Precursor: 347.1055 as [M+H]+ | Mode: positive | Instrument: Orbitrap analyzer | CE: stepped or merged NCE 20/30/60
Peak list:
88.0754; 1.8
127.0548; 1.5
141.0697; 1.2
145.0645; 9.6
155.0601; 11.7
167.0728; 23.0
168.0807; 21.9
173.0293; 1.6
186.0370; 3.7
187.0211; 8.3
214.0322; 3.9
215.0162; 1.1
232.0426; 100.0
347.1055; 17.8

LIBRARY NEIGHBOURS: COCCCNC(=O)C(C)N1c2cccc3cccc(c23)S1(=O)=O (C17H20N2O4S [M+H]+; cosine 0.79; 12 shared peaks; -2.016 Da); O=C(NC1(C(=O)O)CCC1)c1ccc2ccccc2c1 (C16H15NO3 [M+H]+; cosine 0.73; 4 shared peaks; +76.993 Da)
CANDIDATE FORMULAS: C9H22N4O6S2 (+0.4 ppm), C17H18N2O4S (-1.5 ppm), C18H19O5P (+3.5 ppm), C11H24Cl2N4O2S (-4.3 ppm); 49 CHNOPSFCl formulas within 5 ppm
FORMULA: C17H18N2O4S
SMILES: CC(C(=O)N1CCOCC1)N1c2cccc3cccc(c23)S1(=O)=O
